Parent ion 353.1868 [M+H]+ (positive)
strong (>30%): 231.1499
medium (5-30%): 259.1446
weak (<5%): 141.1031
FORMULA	C21H24N2O3
PRECURSOR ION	C21H25N2O3+
GROUPS	amide, benzene ring, piperidine
SMILES	NC(=O)CC1CCN(C(=O)C(Oc2ccccc2)c2ccccc2)CC1
INSTRUMENT	Bruker timsTOF Pro 2
COLLISION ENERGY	20 eV
CCS	260.4
